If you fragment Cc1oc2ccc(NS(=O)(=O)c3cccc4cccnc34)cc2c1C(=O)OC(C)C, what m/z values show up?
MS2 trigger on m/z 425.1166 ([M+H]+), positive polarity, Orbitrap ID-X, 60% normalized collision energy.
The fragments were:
• 128.0494 = 2 [C9H6N+]
• 145.0521 = 6 [C9H7NO+]
• 146.0600 = 5 [C9H8NO+]
• 173.0472 = 12
• 190.0499 = 10 [C10H8NO3+]
• 191.0576 = 100 [C10H9NO3+]
• 233.1048 = 3 [C13H15NO3+]
